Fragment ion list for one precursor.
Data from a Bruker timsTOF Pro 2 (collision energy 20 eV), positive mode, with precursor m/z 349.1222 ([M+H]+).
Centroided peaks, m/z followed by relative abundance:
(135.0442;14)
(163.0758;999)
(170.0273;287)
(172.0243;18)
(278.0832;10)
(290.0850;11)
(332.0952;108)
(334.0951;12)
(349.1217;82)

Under [M+H]+, neutral M equals 349.1222 - 1.0073 = 348.1149 Da.
Taking C17H20N2O4S from the 93 candidates at 10 ppm (+1.6 ppm error, RDBE 9).
Reading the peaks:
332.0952 C17H18NO4S+, loss of ammonia (H3N)
170.0273 C7H8NO2S+, loss of C10H13NO2
163.0758 C10H11O2+, loss of C7H10N2O2S
Possible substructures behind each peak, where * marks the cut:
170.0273 *C(=O)CCn1c(C)csc1=O
163.0758 *Cc1cccc2c1OCCCO2
The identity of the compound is C(NC(=O)CCn1c(C)csc1=O)c1cccc2c1OCCCO2, formula C17H20N2O4S.
